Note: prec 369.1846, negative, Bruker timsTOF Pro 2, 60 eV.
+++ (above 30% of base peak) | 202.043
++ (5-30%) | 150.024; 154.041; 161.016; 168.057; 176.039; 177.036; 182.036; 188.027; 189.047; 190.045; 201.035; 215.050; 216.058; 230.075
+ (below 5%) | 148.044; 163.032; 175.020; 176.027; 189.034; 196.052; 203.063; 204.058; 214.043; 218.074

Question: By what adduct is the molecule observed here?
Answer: [M-H]-
Question: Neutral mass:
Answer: 370.1917
Question: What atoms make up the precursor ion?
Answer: C19H22FN6O-
Question: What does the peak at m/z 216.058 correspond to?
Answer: C11H7FN3O-
Question: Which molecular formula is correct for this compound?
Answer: C19H23FN6O
Question: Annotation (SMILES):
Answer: COc1cc2c(NC3CCCN(c4cc(C)nn4C)C3)ncnc2cc1F
